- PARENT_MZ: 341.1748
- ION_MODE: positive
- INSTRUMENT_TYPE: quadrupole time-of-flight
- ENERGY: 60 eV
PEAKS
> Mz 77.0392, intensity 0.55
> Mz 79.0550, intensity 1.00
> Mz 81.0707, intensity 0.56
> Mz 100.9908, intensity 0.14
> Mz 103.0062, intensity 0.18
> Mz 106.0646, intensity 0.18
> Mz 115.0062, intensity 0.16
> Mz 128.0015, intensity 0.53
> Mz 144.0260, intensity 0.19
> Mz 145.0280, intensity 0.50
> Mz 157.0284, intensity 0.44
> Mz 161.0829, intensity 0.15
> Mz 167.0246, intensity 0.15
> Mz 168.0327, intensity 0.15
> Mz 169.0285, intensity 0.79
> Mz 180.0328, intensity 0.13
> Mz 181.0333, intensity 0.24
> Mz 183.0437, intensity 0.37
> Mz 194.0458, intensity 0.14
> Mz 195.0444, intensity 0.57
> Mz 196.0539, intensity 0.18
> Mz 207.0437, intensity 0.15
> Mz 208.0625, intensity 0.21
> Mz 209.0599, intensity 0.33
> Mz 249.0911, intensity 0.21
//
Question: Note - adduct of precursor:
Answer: [M+H]+
Question: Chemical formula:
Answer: C16H25ClN4O2
Question: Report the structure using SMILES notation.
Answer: CC(O)(CNc1ncc(Cl)c(NCC(C)(O)C2CC2)n1)C1CC1
